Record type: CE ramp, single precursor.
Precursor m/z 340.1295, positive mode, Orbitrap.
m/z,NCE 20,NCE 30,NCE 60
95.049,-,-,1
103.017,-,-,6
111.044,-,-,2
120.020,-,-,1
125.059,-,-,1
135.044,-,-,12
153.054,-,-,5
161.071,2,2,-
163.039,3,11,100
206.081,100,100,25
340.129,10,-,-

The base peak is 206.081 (C11H12NO3+) when the collision energy is low and 163.039 (C9H7O3+) when it is high.
adduct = [M+H]+
fragments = 206.081 C11H12NO3+; 163.039 C9H7O3+; 135.044 C8H7O2+
formula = C18H17N3O4
smiles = COC(=O)c1ccc(C(=O)NCCn2cc(-c3ccco3)cn2)cc1
